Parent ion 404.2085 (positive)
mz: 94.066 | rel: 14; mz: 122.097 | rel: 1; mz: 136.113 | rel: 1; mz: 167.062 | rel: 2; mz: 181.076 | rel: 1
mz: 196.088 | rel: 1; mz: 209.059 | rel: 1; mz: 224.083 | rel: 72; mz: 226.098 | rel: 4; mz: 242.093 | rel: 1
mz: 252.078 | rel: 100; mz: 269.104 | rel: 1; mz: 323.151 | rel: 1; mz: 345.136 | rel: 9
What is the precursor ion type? [M+H]+. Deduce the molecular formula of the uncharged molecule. C23H25N5O2. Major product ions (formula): 252.078 C14H10N3O2+; 224.083 C13H10N3O+; 94.066 C6H8N+. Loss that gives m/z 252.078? C9H16N2. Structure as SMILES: CC(CCc1cccn1C)NC(=O)c1cccc(-c2cnc3[nH]c(=O)n(C)c3c2)c1. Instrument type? Bruker timsTOF Pro 2. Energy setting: 40 eV. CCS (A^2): 209.1.
